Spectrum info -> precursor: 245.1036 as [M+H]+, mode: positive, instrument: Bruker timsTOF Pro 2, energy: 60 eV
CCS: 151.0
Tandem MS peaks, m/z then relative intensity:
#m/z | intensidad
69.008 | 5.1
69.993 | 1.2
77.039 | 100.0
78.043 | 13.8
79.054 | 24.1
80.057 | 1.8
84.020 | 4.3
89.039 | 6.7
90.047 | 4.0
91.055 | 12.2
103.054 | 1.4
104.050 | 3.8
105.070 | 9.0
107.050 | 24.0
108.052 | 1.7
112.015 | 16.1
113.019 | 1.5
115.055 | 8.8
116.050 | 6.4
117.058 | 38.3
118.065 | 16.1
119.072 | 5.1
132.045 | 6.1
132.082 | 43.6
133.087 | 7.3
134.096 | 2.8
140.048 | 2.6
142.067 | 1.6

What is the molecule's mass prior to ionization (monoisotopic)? 244.0960. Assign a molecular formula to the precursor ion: C12H13N4O2+. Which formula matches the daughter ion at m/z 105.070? C8H9+. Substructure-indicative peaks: 91.055 = benzyl/tropylium; 77.039 = phenyl. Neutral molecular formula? C12H12N4O2. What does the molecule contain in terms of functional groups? amide, benzene ring. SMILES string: N1(C(=O)c2nc(=O)[nH][nH]2)CCc2c(C)cccc21. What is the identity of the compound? 5-(4-methyl-2,3-dihydro-1H-indole-1-carbonyl)-2,3-dihydro-1H-1,2,4-triazol-3-one.
